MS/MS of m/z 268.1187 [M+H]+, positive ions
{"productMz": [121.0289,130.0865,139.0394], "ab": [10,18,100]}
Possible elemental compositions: C10H18FNO6 (-1.5 ppm), C13H17NO5 (+2.8 ppm), C8H18ClN5O3 (+6.0 ppm), C12H18N3O2P (-8.4 ppm); 15 CHNOPSFCl formulas within 10 ppm. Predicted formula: C13H17NO5. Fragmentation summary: 139.0394 C7H7O3+, 130.0865 C6H12NO2+, 121.0289 C7H5O2+. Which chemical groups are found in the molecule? carboxylic acid; amide; furan. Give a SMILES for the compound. Cc1oc(CN(C)C(=O)C2CCCO2)cc1C(=O)O. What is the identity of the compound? 2-methyl-5-{[N-methyl-1-(oxolan-2-yl)formamido]methyl}furan-3-carboxylic acid. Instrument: Bruker timsTOF Pro 2. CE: 20 eV. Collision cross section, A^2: 161.7.
